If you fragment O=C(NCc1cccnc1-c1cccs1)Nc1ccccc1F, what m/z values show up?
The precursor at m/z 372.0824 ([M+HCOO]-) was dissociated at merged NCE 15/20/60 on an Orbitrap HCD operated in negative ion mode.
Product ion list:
MZ & INTENSITY & Ion \\
44.9976 & 11 &  \\
90.0342 & 3 & C6H4N- \\
110.0405 & 100 & C6H5FN- \\
160.0218 & 5 &  \\
215.0273 & 51 &  \\
326.0756 & 58 & C17H13FN3OS- \\
